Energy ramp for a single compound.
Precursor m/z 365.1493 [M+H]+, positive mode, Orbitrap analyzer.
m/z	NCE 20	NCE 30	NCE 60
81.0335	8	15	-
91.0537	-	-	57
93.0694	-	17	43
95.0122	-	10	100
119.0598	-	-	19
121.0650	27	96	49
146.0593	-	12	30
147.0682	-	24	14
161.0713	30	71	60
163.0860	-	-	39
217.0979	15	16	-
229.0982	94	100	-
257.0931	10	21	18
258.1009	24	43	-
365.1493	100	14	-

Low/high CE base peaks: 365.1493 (C21H21N2O4+) / 95.0122 (C5H3O2+).
FRAGMENTS	258.1009 C14H14N2O3+; 257.0931 C14H13N2O3+; 229.0982 C13H13N2O2+; 217.0979 C12H13N2O2+; 163.0860 C9H11N2O+; 161.0713 C9H9N2O+; 147.0682 C9H9NO+; 146.0593 C9H8NO+
FORMULA	C21H20N2O4
SMILES	Cc1ccc(OCC(=O)Nc2ccc(NC(=O)c3ccco3)c(C)c2)cc1
